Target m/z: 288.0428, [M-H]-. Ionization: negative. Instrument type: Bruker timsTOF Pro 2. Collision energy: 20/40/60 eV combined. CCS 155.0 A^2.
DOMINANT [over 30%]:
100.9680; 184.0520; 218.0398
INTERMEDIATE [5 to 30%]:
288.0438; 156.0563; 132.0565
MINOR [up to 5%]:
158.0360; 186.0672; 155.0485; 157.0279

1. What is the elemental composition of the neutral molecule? C11H10F3N3OS
2. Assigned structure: CC(SC(F)(F)F)C(=O)Nc1cccc2cn[nH]c12
3. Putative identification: N-(1H-indazol-7-yl)-2-[(trifluoromethyl)sulfanyl]propanamide
